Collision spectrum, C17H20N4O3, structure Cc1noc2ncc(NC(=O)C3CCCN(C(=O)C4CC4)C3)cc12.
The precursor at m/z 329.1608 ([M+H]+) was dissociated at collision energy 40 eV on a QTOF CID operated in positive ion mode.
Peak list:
84.081 100 C5H10N+
112.077 66 C6H10NO+
69.034 17 C4H5O+
152.108 16 C9H14NO+
150.067 15 C7H8N3O+
232.108 9 C12H14N3O2+
261.134 8 C13H17N4O2+
243.124 7 C13H15N4O+
110.061 5 C6H8NO+
176.046 5 C8H6N3O2+
180.102 2 C10H14NO2+
CCS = 177.8
